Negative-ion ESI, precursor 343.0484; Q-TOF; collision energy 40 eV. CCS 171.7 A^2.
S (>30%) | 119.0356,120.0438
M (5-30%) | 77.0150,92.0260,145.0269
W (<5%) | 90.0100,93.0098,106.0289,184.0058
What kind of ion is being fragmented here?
[M-H]-
Formula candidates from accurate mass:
C13H11F3N4O2S (+0.6 ppm), C16H5FN8O (-3.9 ppm), C9H11F3N4O7 (-6.7 ppm), C8H17F4N2O4PS (-7.6 ppm); 120 CHNOPSFCl formulas within 10 ppm
Candidate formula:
C13H11F3N4O2S
Calculated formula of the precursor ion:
C13H10F3N4O2S-
Anyone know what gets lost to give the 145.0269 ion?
C6H6N4O2S
Suggested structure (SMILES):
Cn1cc(C#N)c(NS(=O)(=O)Cc2ccccc2C(F)(F)F)n1
